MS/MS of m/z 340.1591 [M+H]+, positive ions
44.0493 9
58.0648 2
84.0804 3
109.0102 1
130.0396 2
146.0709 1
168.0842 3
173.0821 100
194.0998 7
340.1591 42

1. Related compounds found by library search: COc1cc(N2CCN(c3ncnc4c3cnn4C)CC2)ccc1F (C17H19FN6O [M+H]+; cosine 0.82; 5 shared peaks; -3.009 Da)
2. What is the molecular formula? C18H21N5S
3. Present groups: tertiary amine; pyridine; piperidine; thiophene; pyrimidine
4. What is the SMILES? c1csc(C2CCN(CCNc3ncnc4cnccc34)CC2)c1
5. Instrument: Orbitrap ID-X
6. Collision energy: merged NCE 20/30/60
